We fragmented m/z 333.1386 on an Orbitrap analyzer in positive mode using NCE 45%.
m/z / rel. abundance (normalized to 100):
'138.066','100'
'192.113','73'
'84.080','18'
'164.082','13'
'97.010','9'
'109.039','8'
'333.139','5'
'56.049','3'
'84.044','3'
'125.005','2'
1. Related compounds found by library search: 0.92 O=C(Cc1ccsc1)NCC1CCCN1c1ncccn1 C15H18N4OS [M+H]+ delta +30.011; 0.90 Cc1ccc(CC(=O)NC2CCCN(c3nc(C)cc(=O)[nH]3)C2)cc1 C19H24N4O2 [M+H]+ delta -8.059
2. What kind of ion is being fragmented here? [M+H]+
3. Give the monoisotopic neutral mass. 332.1307
4. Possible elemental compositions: C8H22ClFN8OS (+1.0 ppm), C10H26Cl2N6S (-1.0 ppm), C16H20N4O2S (+1.9 ppm); 29 CHNOPSFCl formulas within 5 ppm
5. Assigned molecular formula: C16H20N4O2S
6. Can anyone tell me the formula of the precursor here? C16H21N4O2S+
7. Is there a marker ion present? 84.080 = tetrahydropyridinium (piperidine type)
8. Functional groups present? amide, piperidine, thiophene, pyrimidine
9. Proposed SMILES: Cc1cc(=O)nc(N2CCC(NC(=O)Cc3cccs3)CC2)[nH]1
10. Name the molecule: N-(1-(4-methyl-6-oxo-1,6-dihydropyrimidin-2-yl)piperidin-4-yl)-2-(thiophen-2-yl)acetamide
